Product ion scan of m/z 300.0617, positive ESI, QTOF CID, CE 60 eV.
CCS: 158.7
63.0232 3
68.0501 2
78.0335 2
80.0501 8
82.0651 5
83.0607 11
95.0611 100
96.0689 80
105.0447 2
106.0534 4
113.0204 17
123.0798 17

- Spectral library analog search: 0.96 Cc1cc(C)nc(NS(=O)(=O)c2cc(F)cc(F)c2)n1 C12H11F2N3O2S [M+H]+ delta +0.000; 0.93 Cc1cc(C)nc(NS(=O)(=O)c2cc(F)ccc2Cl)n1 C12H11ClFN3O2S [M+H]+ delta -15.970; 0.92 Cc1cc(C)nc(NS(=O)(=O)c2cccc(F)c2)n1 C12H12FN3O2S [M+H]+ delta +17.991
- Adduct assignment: [M+H]+
- Formulas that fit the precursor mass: C12H11F2N3O2S (+1.4 ppm), C11H16ClF2NO2S (-4.7 ppm), C12H6FN7O2 (-7.6 ppm); 53 CHNOPSFCl formulas within 10 ppm
- Which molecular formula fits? C12H11F2N3O2S
- Annotated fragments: 113.0204 C6H3F2+
- SMILES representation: Cc1cc(C)nc(NS(=O)(=O)c2cccc(F)c2F)n1
- So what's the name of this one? N-(4,6-dimethylpyrimidin-2-yl)-2,3-difluorobenzene-1-sulfonamide
